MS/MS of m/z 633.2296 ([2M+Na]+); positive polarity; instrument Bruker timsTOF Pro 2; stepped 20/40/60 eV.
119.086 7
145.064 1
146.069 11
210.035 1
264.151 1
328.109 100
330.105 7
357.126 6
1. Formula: C15H19N3O2S
2. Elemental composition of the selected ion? C30H38N6NaO4S2+
3. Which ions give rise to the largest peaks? 328.109 C15H19N3NaO2S+; 146.069 C6H9N3Na+; 119.086 C9H11+
4. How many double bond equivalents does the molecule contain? 8
5. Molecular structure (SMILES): C1CC1c1n[nH]c(CS(=O)(=O)Cc2ccc(C)c(C)c2)n1
6. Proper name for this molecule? 3-cyclopropyl-5-{[(3,4-dimethylphenyl)methanesulfonyl]methyl}-1H-1,2,4-triazole
